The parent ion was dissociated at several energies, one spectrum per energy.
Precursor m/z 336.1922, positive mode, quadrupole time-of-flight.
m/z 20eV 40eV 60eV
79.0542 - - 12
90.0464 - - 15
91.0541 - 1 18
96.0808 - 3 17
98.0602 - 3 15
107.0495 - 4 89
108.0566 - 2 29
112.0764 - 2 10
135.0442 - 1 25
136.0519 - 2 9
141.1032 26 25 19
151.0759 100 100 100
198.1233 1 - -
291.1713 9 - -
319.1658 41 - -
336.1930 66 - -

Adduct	[M+H]+
Fragments	319.1658 C17H23N2O4+, 151.0759 C9H11O2+, 141.1032 C7H13N2O+, 135.0442 C8H7O2+, 112.0764 C6H10NO+, 107.0495 C7H7O+, 98.0602 C5H8NO+, 96.0808 C6H10N+
Formula	C17H25N3O4
Name	1-({[(3,4-dimethoxyphenyl)methyl]carbamoyl}methyl)piperidine-4-carboxamide
Smiles	COc1ccc(CNC(=O)CN2CCC(C(N)=O)CC2)cc1OC
